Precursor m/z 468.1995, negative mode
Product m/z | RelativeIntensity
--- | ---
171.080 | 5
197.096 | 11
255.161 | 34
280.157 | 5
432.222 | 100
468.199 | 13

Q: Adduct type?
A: [M+Cl]-
Q: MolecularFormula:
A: C25H31N5S
Q: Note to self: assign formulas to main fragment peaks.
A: 432.222 C25H30N5S-, 255.161 C15H19N4-, 197.096 C12H11N3-, 171.080 C10H9N3-
Q: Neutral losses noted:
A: ClH (hydrogen chloride) to 432.222
Q: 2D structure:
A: Cc1cccc(CCNC(=S)Nc2ccc3nc(N4CCN(C)CC4)cc(C)c3c2)c1
Q: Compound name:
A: 3-[4-METHYL-2-(4-METHYLPIPERAZIN-1-YL)QUINOLIN-6-YL]-1-[2-(3-METHYLPHENYL)ETHYL]THIOUREA
Q: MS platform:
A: Orbitrap ID-X
Q: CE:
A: merged NCE 15/20/60
